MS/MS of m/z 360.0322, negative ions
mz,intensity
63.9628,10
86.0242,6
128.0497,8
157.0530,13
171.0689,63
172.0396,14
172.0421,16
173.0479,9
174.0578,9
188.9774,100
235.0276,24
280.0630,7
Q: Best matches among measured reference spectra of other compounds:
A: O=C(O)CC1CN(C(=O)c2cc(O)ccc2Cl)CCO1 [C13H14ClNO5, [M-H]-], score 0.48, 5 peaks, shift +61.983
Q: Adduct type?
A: [M-H]-
Q: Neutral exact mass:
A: 361.0387
Q: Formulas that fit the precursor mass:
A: C14H16ClNO6S (+2.2 ppm), C15H8F5NO4 (+5.9 ppm), C14H14Cl2F5N (-7.9 ppm); 140 CHNOPSFCl formulas within 10 ppm
Q: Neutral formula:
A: C14H16ClNO6S
Q: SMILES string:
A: CS(=O)(=O)c1ccc(Cl)c(C(=O)N2CCOC(CC(=O)O)C2)c1
Q: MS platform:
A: Bruker timsTOF Pro 2
Q: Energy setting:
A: 40 eV
Q: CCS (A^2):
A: 175.0
